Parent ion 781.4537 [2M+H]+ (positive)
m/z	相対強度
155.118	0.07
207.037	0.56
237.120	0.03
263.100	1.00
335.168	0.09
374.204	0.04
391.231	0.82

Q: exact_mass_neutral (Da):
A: 390.2231
Q: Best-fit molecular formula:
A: C21H28F2N4O
Q: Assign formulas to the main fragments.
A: 335.168 C17H21F2N4O+, 237.120 C13H15F2N2+, 155.118 C8H15N2O+
Q: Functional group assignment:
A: amide; primary amine; benzene ring; piperidine; pyrazole; aryl fluoride
Q: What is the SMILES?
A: CC(N)C1CCCN(C(=O)c2cn(C(C)(C)C)nc2-c2ccc(F)cc2F)C1
Q: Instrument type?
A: Bruker timsTOF Pro 2
Q: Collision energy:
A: 60 eV
Q: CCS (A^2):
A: 279.9
